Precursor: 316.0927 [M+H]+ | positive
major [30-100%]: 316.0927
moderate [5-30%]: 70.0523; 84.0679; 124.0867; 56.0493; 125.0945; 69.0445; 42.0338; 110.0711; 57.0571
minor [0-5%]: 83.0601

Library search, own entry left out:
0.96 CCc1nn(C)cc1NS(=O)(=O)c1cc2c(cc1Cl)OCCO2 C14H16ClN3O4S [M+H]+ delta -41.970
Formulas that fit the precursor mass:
C7H14F5N3O5 (+0.2 ppm), C13H15F2N3O2S (+0.4 ppm), C12H17ClF3NO3 (+1.6 ppm), C8H19ClN5O4P (-2.8 ppm), C8H16ClF2N7S (+3.1 ppm); 25 CHNOPSFCl formulas within 5 ppm
Which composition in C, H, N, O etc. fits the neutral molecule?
C13H15F2N3O2S
Which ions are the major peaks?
125.0945 C6H11N3+, 124.0867 C6H10N3+, 110.0711 C5H8N3+
2D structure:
c1(S(=O)(=O)Nc2cn(C)nc2CC)cc(C)c(F)cc1F
Instrument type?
Orbitrap ID-X, MSn scans merged into one pseudo-MS2
CE:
merged NCE 15/20/40/45/60
